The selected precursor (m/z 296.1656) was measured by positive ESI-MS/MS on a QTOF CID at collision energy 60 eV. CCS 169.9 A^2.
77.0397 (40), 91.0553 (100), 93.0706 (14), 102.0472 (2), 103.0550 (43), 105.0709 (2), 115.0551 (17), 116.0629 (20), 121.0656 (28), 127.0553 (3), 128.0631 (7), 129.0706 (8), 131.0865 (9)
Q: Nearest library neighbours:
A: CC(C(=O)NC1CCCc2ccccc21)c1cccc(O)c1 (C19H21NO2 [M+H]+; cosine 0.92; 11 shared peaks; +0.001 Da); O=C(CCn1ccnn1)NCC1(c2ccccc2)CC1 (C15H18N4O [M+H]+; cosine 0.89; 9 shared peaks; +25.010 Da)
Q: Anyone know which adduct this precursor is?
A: [M+H]+
Q: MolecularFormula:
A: C19H21NO2
Q: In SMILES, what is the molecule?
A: CC(C(=O)N1CCCC1c1ccccc1)c1cccc(O)c1
Q: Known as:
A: 2-(3-hydroxyphenyl)-1-(2-phenylpyrrolidin-1-yl)propan-1-one
